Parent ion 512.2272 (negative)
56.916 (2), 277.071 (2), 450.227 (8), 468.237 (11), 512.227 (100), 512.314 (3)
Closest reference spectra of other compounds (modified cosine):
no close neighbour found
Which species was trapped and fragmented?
[M-H]-
Candidate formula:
C28H35NO8
Precursor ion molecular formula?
C28H34NO8-
What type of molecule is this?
Organic acids and derivatives > Carboxylic acids and derivatives > Amino acids, peptides, and analogues
Elucidated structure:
C(CCC(=O)O)(C(=O)O)N1Cc2c(cc3c4c2OC2C4C(CCC2(C)O)C(C)(CCC=C(C)C)O3)C1=O
Which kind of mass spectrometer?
Orbitrap ID-X
Energy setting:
NCE 20%
